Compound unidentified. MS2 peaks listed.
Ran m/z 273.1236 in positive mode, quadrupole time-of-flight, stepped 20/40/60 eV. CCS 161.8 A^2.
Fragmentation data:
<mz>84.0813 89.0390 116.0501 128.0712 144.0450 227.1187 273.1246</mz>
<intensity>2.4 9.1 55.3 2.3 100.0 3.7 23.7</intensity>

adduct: [M+H]+
precursor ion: C15H17N2O3+
formula: C15H16N2O3
rdbe: 9
groups: carboxylic acid; amide; benzene ring; indole; pyrrolidine
smiles: CC1(C(=O)O)CCN(C(=O)c2ccc3[nH]ccc3c2)C1
name: 1-(1H-indole-5-carbonyl)-3-methylpyrrolidine-3-carboxylic acid
